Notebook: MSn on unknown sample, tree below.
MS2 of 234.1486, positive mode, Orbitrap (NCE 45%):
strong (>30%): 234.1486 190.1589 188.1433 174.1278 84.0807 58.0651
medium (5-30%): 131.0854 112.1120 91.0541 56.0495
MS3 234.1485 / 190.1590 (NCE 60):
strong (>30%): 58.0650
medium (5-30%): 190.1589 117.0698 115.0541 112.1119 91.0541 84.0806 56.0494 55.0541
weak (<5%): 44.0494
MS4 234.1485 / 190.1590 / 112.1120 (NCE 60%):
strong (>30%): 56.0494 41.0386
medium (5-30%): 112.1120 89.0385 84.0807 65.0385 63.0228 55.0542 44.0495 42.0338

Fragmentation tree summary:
C14H20NO2+, minus CO2 gives C13H20N+, minus C6H6 gives C7H14N+
adduct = [M+H]+
formula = C14H19NO2
smiles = CCN1CCC(C(=O)O)(c2ccccc2)CC1
